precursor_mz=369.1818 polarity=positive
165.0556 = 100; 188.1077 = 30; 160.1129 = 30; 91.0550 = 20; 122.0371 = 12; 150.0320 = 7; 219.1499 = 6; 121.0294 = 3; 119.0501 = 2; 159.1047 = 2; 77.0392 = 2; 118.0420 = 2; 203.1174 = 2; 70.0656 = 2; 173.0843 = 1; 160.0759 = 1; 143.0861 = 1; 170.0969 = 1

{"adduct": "[M+H]+", "candidate_formulas": "C21H24N2O4 (+2.5 ppm), C15H25N6O3P (+5.3 ppm), C21H27ClF2O (+7.3 ppm), C16H22F2N6O2 (-7.4 ppm), C26H24O2 (-8.4 ppm); 67 CHNOPSFCl formulas within 10 ppm", "formula": "C21H24N2O4", "smiles": "COc1cccc(C(=O)NCc2ccc(C(=O)N3CCCC3)cc2)c1OC", "instrument": "Bruker timsTOF Pro 2", "collision_energy": "40 eV", "ccs": "199.4"}
